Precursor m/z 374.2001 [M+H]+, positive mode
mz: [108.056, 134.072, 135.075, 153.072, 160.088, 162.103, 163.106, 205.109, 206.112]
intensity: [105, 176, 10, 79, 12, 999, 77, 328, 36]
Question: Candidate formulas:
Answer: C16H25F2N5O3 (+0.7 ppm), C19H24FN5O2 (+3.8 ppm), C18H32ClN3OS (-7.1 ppm), C13H29ClFN5O4 (+9.7 ppm); 52 CHNOPSFCl formulas within 10 ppm
Question: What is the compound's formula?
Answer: C19H24FN5O2
Question: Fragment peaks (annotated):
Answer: 205.109 C10H13N4O+, 153.072 C9H10FO+, 134.072 C7H8N3+
Question: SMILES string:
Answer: COc1ccc(CCNC(=O)NC2CCCN(c3ncccn3)C2)cc1F
Question: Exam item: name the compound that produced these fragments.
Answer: 3-[2-(3-fluoro-4-methoxyphenyl)ethyl]-1-[1-(pyrimidin-2-yl)piperidin-3-yl]urea
Question: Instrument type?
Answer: Bruker timsTOF Pro 2
Question: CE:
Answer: 40 eV
